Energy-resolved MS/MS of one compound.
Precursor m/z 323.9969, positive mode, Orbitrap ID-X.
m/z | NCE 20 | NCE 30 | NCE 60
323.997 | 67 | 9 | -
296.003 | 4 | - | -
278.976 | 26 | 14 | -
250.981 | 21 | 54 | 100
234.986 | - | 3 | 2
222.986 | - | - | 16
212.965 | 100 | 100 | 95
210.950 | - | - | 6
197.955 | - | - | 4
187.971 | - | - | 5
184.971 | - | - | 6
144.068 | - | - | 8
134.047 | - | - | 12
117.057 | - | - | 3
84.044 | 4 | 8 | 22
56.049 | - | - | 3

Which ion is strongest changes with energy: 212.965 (C7H6BrN2O+) at the low end, 250.981 (C10H8BrN2O+) at the high end.
Question: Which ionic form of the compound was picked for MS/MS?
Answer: [M+H]+
Question: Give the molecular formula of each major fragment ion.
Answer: 278.976 C11H8BrN2O2+, 250.981 C10H8BrN2O+, 222.986 C9H8BrN2+, 212.965 C7H6BrN2O+, 134.047 C7H6N2O+, 84.044 C4H6NO+
Question: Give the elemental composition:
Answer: C12H10BrN3O3
Question: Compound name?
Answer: 3-(3-bromo-7-oxo-5,7-dihydro-6H-pyrrolo[3,4-b]pyridin-6-yl)piperidine-2,6-dione
Question: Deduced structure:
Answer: O=C1CCC(N2Cc3cc(Br)cnc3C2=O)C(=O)N1
